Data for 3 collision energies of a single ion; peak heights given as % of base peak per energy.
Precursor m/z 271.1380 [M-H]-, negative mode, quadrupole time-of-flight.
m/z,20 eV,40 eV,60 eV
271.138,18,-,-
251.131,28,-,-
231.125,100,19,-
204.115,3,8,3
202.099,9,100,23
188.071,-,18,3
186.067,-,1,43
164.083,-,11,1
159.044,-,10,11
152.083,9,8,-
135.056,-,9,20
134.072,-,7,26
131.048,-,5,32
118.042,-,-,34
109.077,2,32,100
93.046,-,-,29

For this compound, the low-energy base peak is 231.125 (C12H15N4O-) and the high-energy base peak is 109.077 (C6H9N2-).
- Neutral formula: C12H18F2N4O
- Output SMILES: CC(C)c1cc(C(=O)NC2CNCCC2(F)F)n[nH]1
